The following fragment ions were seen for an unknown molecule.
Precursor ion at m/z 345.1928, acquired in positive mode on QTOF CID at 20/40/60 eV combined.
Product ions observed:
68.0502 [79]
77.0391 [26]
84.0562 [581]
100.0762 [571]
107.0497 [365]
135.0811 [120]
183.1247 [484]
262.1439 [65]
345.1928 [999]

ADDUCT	[M+H]+
FORMULA	C18H24N4O3
SMILES	CCOc1ccc(CC(=O)N2CC(OC)CC2c2nncn2C)cc1
NAME	2-(4-ethoxyphenyl)-1-[(2S,4R)-4-methoxy-2-(4-methyl-4H-1,2,4-triazol-3-yl)pyrrolidin-1-yl]ethan-1-one
